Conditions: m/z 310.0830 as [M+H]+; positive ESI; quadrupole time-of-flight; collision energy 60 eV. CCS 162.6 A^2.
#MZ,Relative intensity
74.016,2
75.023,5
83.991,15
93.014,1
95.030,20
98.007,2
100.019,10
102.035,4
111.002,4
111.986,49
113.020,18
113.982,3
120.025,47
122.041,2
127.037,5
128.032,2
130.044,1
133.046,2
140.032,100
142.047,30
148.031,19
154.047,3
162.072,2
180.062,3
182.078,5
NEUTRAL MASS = 309.0747
FORMULA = C14H13F2N3OS
SMILES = O=C(NC1CCN(c2c(F)cccc2F)C1)c1cscn1
